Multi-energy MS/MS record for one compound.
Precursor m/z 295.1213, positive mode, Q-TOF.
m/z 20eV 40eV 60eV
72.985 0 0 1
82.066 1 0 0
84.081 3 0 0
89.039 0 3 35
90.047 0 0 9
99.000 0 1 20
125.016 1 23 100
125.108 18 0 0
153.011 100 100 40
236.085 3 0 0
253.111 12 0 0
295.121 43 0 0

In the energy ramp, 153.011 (C8H6ClO+) starts as the base peak and 125.016 (C7H6Cl+) ends as it.
ADDUCT	[M+H]+
FRAGMENTS	253.111 C13H18ClN2O+; 153.011 C8H6ClO+; 125.108 C7H13N2+; 125.016 C7H6Cl+; 89.039 C7H5+
FORMULA	C15H19ClN2O2
SMILES	CC(=O)NCC1CCN(C(=O)c2ccc(C)cc2Cl)C1
